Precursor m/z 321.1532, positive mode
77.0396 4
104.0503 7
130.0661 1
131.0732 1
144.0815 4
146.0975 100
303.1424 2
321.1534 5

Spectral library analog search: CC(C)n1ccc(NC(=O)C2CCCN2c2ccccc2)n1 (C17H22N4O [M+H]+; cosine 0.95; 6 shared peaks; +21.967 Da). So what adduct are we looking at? [M+H]+. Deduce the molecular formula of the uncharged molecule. C16H18F2N4O. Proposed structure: O=C(Nc1ccn(CC(F)F)n1)C1CCCN1c1ccccc1. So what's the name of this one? N-[1-(2,2-difluoroethyl)-1H-pyrazol-3-yl]-1-phenylpyrrolidine-2-carboxamide. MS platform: Bruker timsTOF Pro 2. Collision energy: 20/40/60 eV combined.
